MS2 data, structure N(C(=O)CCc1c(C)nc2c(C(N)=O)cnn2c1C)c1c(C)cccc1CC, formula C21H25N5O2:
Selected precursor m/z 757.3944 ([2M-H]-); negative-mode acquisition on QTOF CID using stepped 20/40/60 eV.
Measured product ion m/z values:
DOMINANT (> 30 %): 378.195 [C21H24N5O2-]
INTERMEDIATE (5–30 %): 217.110 [C11H13N4O-]; 243.090 [C12H11N4O2-]
MINOR (≤ 5 %): 189.076 [C9H9N4O-]
